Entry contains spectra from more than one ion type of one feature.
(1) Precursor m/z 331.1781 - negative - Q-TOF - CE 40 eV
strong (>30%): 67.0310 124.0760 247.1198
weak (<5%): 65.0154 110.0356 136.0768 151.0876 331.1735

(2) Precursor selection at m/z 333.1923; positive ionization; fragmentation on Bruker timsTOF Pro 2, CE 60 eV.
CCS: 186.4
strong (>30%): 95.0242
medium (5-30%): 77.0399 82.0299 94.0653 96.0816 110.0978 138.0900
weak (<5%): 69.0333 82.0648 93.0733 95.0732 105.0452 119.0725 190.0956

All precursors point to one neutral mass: 332.1854 from 331.1781 as [M-H]-; 332.1850 from 333.1923 as [M+H]+.
- Best-fit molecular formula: C17H24N4O3
- Which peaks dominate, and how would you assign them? from the [M+H]+ precursor, 110.0978 C7H12N+, 96.0816 C6H10N+, 95.0242 C4H3N2O+, 94.0653 C6H8N+, 77.0399 C6H5+
- Connectivity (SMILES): C1(C2CC2)NC(=O)CCC1NC(=O)c1ccnn1C1CCOCC1
